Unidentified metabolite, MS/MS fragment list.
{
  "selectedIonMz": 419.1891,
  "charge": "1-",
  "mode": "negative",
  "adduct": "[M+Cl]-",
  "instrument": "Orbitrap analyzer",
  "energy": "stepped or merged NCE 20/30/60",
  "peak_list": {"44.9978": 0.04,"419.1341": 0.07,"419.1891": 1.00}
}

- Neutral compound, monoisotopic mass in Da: 384.2195
- Elemental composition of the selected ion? C18H32ClN4O3S-
- Which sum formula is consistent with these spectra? C18H32N4O3S
- Functional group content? primary amine; sulfonamide; urea; pyrrolidine
- Annotated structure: CS(=O)(=O)N1CCCC1CNC(=O)NCC1(N)C2CC3CC(C2)CC1C3
